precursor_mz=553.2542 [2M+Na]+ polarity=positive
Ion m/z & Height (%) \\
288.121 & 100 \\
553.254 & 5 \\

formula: C14H19NO4
precursor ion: C28H38N2NaO8+
instrument: Bruker timsTOF Pro 2
collision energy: 20 eV
ccs: 218.5
